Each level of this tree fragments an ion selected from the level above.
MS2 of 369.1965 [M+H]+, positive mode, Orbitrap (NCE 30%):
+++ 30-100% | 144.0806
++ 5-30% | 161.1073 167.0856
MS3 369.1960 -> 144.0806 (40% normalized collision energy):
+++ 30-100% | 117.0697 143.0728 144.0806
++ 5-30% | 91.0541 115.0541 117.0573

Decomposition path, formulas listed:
C25H25N2O+ -(C15H15NO)-> C10H10N+
Molecular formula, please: C25H24N2O. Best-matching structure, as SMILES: O=C(CC(c1ccccc1)c1ccccc1)NCCc1c[nH]c2ccccc12.
